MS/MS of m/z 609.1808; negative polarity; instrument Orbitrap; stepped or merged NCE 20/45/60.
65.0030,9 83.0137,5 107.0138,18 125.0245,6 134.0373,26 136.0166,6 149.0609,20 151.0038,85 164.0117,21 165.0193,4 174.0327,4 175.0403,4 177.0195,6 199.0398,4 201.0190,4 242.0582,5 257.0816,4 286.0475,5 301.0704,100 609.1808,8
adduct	[M-H]-
formula	C28H34O15
precursor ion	C28H33O15-
class	Flavonoid glycosides
smiles	COc1cc(C2CC(=O)c3c(O)cc(OC4OC(CO)C(O)C(O)C4OC4OC(C)C(O)C(O)C4O)cc3O2)ccc1O
